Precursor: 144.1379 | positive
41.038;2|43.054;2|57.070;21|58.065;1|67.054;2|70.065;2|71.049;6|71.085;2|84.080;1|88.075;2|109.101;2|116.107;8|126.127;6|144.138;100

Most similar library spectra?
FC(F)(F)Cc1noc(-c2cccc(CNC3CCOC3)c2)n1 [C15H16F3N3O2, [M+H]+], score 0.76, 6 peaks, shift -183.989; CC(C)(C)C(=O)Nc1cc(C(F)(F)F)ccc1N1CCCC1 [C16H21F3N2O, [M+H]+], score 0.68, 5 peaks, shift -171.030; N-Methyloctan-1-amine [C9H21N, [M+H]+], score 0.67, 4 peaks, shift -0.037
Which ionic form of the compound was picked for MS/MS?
[M+H]+
Predicted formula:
C8H17NO
Major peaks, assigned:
126.127 C8H16N+; 116.107 C6H14NO+; 71.049 C4H7O+; 57.070 C4H9+
How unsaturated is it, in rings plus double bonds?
1
Notes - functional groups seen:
amide
Which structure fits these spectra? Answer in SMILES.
CCCC(CCC)C(N)=O
Library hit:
Valpromide
MS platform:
Orbitrap ID-X
Energy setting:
NCE 20
